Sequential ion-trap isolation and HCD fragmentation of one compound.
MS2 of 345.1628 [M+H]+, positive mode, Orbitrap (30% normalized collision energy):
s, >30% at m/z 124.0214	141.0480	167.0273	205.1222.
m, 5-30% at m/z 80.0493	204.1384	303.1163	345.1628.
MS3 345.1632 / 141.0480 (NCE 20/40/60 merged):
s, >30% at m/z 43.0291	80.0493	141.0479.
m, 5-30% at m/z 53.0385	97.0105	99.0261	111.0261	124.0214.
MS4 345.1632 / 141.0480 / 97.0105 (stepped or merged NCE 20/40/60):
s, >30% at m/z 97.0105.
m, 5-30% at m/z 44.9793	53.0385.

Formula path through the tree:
C19H25N2O2S+, minus C13H16O2 gives C6H9N2S+, minus CH4N2 gives C5H5S+
Give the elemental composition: C19H24N2O2S
Can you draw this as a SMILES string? Cc1ccsc1C=NNC(=O)c1cc(C(C)C)cc(C(C)C)c1O
